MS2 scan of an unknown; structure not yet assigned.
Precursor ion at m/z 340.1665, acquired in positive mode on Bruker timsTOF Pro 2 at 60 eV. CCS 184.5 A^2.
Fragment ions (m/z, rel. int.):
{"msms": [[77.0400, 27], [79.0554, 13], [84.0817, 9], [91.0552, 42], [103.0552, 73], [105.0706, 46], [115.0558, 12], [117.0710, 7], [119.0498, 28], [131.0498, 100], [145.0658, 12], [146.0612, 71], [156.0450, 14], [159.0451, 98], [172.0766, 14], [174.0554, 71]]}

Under [M+H]+, neutral M equals 340.1665 - 1.0073 = 339.1592 Da.
With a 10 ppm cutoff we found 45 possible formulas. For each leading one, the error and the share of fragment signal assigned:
C12H21N9OS +0.7 ppm, 100%
C19H21N3O3 +2.7 ppm, 100%
C13H22N7O2P +5.8 ppm, 100%
C12H18FN9O2 +7.3 ppm, 100%
C14H19F2N7O -7.9 ppm, 100%
Coverage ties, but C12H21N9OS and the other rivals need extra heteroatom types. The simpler C19H21N3O3 is right (+2.7 ppm; RDBE 11).
Main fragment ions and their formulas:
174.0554 C10H8NO2+, loss of C9H14N2O
159.0451 C10H7O2+, loss of C9H15N3O
146.0612 C9H8NO+, loss of C10H14N2O2
131.0498 C9H7O+, loss of C10H15N3O2
105.0706 C8H9+, loss of C11H13N3O3
103.0552 C8H7+, loss of C11H15N3O3
91.0552 C7H7+, loss of C12H15N3O3
Annotation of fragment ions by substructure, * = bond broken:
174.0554 *Cc1c(C(=O)N*)oc2ccccc12
159.0451 *Cc1c(C(*)=O)oc2ccccc12
131.0498 *Cc1c(*)oc2ccccc12
Identified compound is N-(4,4-dimethyloxolan-3-yl)-3-[(1H-pyrazol-1-yl)methyl]-1-benzofuran-2-carboxamide; C19H21N3O3; CC1(C)COCC1NC(=O)c1oc2ccccc2c1Cn1cccn1
